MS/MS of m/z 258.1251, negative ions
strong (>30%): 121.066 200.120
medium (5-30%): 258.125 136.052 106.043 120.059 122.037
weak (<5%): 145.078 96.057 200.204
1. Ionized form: [M-H]-
2. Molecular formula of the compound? C14H17N3O2
3. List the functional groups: amide; benzene ring; pyrazole
4. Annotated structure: Cc1cc(C)cc(OCC(=O)Nc2cc(C)n[nH]2)c1
5. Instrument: Bruker timsTOF Pro 2
6. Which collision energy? 20/40/60 eV combined
7. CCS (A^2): 167.5
